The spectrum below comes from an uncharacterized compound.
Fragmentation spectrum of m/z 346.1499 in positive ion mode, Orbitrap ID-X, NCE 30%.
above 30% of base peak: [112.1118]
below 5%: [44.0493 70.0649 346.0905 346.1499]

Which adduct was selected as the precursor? [M+H]+. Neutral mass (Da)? 345.1423. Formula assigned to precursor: C17H21FN5S+. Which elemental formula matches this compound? C17H20FN5S. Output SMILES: CC1CCN(Cc2nnc3n2N=C(c2ccc(F)cc2)CS3)CC1. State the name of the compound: 6-(4-fluorophenyl)-3-[(4-methyl-1-piperidinyl)methyl]-7H-[1,2,4]triazolo[3,4-b][1,3,4]thiadiazine.
